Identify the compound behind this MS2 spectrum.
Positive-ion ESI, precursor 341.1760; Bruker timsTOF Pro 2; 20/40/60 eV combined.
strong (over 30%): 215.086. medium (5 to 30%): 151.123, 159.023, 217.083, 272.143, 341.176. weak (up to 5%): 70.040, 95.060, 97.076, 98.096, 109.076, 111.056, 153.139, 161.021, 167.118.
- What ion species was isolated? [M+H]+
- Composition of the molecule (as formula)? C14H24N6O2S
- Molecular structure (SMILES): Cc1nn(CC(C)C)c(C)c1S(=O)(=O)NC(C)Cn1cncn1
